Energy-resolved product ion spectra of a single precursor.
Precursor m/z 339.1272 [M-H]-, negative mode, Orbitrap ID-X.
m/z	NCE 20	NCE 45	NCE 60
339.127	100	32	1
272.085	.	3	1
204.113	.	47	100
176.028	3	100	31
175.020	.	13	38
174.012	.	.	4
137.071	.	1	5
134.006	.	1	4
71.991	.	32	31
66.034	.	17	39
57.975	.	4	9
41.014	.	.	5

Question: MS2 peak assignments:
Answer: 66.034 C4H4N-
Question: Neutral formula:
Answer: C18H20N4OS
Question: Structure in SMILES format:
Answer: CC(C)CC(C(=O)Nc1nc(-c2cccnc2)cs1)n1cccc1
